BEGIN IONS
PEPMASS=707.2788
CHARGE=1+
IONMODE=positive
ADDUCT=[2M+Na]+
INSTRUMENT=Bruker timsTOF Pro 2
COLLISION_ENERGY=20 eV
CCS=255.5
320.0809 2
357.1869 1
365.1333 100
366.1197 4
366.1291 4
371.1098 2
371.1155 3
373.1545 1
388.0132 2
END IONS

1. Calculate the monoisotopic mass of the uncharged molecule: 342.1440
2. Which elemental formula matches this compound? C16H18N6O3
